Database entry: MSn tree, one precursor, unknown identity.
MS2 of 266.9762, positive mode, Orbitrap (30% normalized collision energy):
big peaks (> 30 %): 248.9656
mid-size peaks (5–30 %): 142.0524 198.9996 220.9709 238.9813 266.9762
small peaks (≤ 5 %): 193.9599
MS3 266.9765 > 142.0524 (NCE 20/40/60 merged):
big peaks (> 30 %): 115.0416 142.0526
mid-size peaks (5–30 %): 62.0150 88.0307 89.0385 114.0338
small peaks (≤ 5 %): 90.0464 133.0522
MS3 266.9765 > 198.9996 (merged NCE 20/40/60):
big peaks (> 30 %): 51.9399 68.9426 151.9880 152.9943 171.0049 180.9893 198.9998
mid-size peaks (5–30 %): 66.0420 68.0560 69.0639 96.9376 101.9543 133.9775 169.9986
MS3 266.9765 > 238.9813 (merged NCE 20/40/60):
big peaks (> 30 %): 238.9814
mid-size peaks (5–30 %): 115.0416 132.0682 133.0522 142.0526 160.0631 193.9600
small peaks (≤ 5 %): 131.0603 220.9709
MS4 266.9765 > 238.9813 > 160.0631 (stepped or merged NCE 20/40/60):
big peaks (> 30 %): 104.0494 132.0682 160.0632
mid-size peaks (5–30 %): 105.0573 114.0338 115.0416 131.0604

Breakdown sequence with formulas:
C10H8BrN2O2+ -(CH2BrO2)-> C9H6N2+
C10H8BrN2O2+ -(CO)-> C9H8BrN2O+ -(Br)-> C9H8N2O+
{"adduct": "[M+H]+", "formula": "C10H7BrN2O2", "smiles": "O=C(O)c1cccc(-n2cc(Br)cn2)c1"}
